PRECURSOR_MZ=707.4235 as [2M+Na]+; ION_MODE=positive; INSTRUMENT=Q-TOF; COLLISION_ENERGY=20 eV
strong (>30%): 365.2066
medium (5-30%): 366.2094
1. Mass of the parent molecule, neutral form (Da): 342.2168
2. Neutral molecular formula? C18H26N6O
3. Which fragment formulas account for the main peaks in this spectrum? 365.2066 C18H26N6NaO+
